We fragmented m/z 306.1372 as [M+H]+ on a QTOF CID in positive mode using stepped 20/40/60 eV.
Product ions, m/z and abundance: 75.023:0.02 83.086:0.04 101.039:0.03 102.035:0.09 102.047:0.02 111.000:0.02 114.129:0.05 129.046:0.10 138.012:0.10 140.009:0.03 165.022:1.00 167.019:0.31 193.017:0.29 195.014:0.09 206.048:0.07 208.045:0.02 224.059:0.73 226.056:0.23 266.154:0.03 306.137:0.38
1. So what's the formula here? C16H20ClN3O
2. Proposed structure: CN(C(=O)Cc1n[nH]c2c(Cl)cccc12)C1CCCCC1
